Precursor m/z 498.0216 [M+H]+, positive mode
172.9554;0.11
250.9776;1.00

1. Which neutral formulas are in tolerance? C19H17Cl2N5O3S2 (-1.3 ppm), C20H13ClFNO11 (-3.6 ppm), C23H14ClFN3O3PS (-4.6 ppm), C25H11F4NO2S2 (-4.8 ppm); 245 CHNOPSFCl formulas within 5 ppm
2. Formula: C19H17Cl2N5O3S2
3. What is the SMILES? CS(=O)(=O)N1CCC(c2nnc3sc(-c4ccc(-c5ccc(Cl)cc5Cl)o4)nn23)CC1
4. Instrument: Orbitrap ID-X
5. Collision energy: 45% (normalized)
